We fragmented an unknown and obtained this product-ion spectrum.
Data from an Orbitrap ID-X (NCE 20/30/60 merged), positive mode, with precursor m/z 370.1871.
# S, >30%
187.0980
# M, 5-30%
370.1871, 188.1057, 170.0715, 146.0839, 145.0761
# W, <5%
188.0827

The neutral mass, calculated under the [M+H]+ assumption, is 370.1871 - 1.0073 = 369.1798 Da.
24 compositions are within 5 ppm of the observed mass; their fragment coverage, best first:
C19H23N5O3 -0.7 ppm, 100%
C13H24N9O2P +2.1 ppm, 100%
C17H25F2N5S -0.1 ppm, 98%
Fragment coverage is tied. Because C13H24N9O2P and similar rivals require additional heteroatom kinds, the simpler C19H23N5O3 is chosen (-0.7 ppm; RDBE 11).
Fragment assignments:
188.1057 C10H12N4+, loss of C9H12NO3
187.0980 C10H11N4+, loss of C9H13NO3
170.0715 C10H8N3+, loss of C9H16N2O3
Structural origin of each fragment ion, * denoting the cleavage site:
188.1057 *Cc1ccc2nc(N)nc(N)c2c1C
187.0980 *Cc1ccc2nc(N)nc(N)c2c1C
Identified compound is trimetrexate; C19H23N5O3; COc1cc(NCc2ccc3nc(N)nc(N)c3c2C)cc(OC)c1OC
